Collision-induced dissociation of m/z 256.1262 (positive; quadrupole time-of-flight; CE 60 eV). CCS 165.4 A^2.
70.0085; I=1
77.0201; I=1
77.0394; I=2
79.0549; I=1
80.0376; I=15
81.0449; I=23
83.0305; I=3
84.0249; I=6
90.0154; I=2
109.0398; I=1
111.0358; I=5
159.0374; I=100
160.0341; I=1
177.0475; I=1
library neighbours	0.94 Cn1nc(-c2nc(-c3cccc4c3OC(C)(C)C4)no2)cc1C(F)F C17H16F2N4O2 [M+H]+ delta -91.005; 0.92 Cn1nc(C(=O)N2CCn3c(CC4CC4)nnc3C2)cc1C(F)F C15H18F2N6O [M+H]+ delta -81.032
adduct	[M+H-NH3]+
neutral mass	272.1449
candidate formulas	C12H18F2N4O (+2.2 ppm), C12H21FN4S (-6.0 ppm), C11H22F2O5 (+7.1 ppm), C7H21FN6O2S (+8.8 ppm); 10 CHNOPSFCl formulas within 10 ppm
formula	C12H18F2N4O
fragments	159.0374 C6H5F2N2O+; 111.0358 C5H4FN2+; 81.0449 C4H5N2+
groups	amide, primary amine, pyrazole
smiles	C(C)(CN)(NC(=O)c1cc(C(F)F)n(C)n1)C1CC1
name	N-(1-amino-2-cyclopropylpropan-2-yl)-5-(difluoromethyl)-1-methyl-1H-pyrazole-3-carboxamide
